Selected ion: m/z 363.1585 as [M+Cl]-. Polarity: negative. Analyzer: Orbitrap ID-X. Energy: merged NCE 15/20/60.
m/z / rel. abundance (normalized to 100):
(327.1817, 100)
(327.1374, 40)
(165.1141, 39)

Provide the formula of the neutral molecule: C18H24N4O2. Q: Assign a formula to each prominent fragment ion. 327.1817 C18H23N4O2-, 165.1141 C8H13N4-. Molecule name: 3-(3-METHOXYPHENYL)-1-[4-(5-METHYL-4H-1,2,4-TRIAZOL-3-YL)PIPERIDIN-1-YL]PROPAN-1-ONE. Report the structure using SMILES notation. COc1cccc(CCC(=O)N2CCC(c3n[nH]c(C)n3)CC2)c1.
